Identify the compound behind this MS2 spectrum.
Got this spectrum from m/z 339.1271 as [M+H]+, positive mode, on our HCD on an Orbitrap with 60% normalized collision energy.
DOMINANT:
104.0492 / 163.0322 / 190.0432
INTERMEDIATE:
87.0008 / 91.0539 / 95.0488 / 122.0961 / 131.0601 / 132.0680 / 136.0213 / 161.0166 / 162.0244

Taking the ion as [M+H]+, the neutral mass is 339.1271 - 1.0073 = 338.1198 Da.
Accurate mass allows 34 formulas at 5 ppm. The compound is C18H18N4OS (-0.9 ppm, 12 rings plus double bonds).
Reading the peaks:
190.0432 C9H8N3S+, loss of C9H11NO
161.0166 C8H5N2S+, loss of C10H14N2O
122.0961 C8H12N+, loss of C10H7N3OS
104.0492 C7H6N+, loss of C11H13N3OS
91.0539 C7H7+, loss of C11H12N4OS
Formula C18H18N4OS - structure Cc1ccc(NC(=O)CSc2ncn(-c3ccccc3)n2)c(C)c1.
Other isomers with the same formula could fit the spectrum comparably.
